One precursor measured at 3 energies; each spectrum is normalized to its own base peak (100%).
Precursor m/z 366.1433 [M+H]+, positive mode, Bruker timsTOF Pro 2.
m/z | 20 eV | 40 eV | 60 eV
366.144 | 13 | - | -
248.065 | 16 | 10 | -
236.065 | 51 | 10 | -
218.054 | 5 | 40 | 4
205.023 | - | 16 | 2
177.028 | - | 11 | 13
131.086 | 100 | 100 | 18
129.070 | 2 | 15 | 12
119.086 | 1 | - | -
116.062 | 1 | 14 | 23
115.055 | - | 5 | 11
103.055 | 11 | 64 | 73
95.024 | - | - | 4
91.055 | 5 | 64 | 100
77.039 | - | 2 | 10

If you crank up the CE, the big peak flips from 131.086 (C10H11+) to 91.055 (C7H7+).
Fragments: 248.065 C9H9F3N3O2+, 236.065 C8H9F3N3O2+, 218.054 C8H7F3N3O+, 205.023 C7H4F3N2O2+, 177.028 C6H4F3N2O+, 131.086 C10H11+, 129.070 C10H9+, 103.055 C8H7+
Formula: C18H18F3N3O2
Smiles: CN(CC1(c2ccccc2)CC1)C(=O)c1ccc(OCC(F)(F)F)nn1
